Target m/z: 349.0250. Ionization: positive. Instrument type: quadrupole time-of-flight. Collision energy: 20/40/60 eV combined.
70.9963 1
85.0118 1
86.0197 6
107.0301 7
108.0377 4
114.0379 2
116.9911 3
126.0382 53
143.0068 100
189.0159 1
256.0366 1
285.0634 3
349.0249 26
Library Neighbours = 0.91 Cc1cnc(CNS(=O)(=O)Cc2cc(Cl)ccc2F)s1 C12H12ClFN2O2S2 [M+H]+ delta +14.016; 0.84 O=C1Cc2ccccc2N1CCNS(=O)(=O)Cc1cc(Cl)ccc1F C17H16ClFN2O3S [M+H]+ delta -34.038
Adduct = [M+H]+
Neutral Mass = 348.0169
Candidate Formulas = C13H14ClFN2O2S2 (+2.3 ppm), C11H11ClFN4O4P (-3.8 ppm), C16H4F4N2O3 (+5.5 ppm), C11H8N8O2S2 (-9.9 ppm); 138 CHNOPSFCl formulas within 10 ppm
Formula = C13H14ClFN2O2S2
Precursor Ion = C13H15ClFN2O2S2+
Fragments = 108.0377 C7H5F+; 107.0301 C7H4F+
Smiles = C(NS(=O)(=O)Cc1ccc(F)c(Cl)c1)c1nc(C)c(C)s1
Name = 1-(3-chloro-4-fluorophenyl)-N-[(4,5-dimethyl-1,3-thiazol-2-yl)methyl]methanesulfonamide
